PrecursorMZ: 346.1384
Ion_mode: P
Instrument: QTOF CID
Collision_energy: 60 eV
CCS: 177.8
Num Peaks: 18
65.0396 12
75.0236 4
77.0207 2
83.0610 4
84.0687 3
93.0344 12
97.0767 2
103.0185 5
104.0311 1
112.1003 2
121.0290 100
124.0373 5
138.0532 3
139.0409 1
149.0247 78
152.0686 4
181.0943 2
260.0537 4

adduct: [M+H]+
neutral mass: 345.1300
candidate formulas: C16H22F2NO3P (+1.7 ppm), C15H18F3N3O3 (+3.2 ppm), C14H20FN3O6 (-7.2 ppm), C8H24ClN9S2 (+7.7 ppm); 66 CHNOPSFCl formulas within 10 ppm
formula: C15H18F3N3O3
fragments: 260.0537 C11H9F3NO3+; 152.0686 C6H9F3N+; 149.0247 C8H5O3+; 124.0373 C4H5F3N+; 121.0290 C7H5O2+
groups: carboxylic acid, amide, secondary amine, tertiary amine, benzene ring, piperazine, trifluoromethyl
smiles: O=C(O)c1cccc(C(=O)NCC(N2CCNCC2)C(F)(F)F)c1
